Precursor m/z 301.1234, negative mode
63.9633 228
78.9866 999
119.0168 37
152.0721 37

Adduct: [M-H]-
Neutral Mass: 302.1300
Formula: C13H22N2O4S
Groups: amide, sulfone, piperidine
Smiles: S(C)(=O)(=O)C1(CNC(=O)C2CCCCN2C(C)=O)CC1
Instrument: Bruker timsTOF Pro 2
Collision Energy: 60 eV
Ccs: 168.7
